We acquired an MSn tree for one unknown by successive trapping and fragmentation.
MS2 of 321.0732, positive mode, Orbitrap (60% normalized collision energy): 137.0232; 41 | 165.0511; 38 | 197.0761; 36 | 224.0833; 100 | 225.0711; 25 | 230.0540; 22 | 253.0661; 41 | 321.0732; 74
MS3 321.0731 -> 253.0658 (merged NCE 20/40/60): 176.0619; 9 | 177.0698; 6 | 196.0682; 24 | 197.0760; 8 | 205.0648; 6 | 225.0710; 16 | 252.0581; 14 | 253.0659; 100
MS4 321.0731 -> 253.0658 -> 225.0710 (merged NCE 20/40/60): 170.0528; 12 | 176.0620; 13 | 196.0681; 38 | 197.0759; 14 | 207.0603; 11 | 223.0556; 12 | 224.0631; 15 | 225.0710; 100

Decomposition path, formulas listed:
C17H12F3O3+ -(CH2F2O)-> C16H10FO2+ -(CO)-> C15H10FO+
Which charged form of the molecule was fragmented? [M+H]+
Which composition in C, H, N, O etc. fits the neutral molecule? C17H11F3O3
Enter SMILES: Cc1ccccc1-c1c(C(F)(F)F)oc2cc(O)ccc2c1=O
